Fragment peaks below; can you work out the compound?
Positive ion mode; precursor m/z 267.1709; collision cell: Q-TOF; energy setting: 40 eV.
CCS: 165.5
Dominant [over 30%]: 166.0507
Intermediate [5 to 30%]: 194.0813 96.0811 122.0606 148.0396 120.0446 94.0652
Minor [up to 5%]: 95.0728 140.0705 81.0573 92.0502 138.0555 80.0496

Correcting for [M+H]+, the parent compound comes out at 267.1709 - 1.0073 = 266.1636 Da.
12 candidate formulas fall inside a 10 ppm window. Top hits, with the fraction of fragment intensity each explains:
C7H22N8OS -0.4 ppm, 84%
C14H22N2O3 +2.2 ppm, 94%
C12H24F2N2S +3.0 ppm, 75%
C8H23N6O2P +6.1 ppm, 75%
Looks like C14H22N2O3 is the answer: fragments fit, +2.2 ppm, RDBE 5.
How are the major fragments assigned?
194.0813 C10H12NO3+, loss of C4H11N
166.0507 C8H8NO3+, loss of C6H15N
148.0396 C8H6NO2+, loss of C6H17NO
140.0705 C7H10NO2+, loss of C7H13NO
122.0606 C7H8NO+, loss of C7H15NO2
120.0446 C7H6NO+, loss of C7H17NO2
96.0811 C6H10N+, loss of C8H13NO3
95.0728 C6H9N+, loss of C8H14NO3
94.0652 C6H8N+, loss of C8H15NO3
The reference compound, CCOC(=O)c1c(C)[nH]c(C(=O)NC(C)(C)C)c1C, has the formula C14H22N2O3.
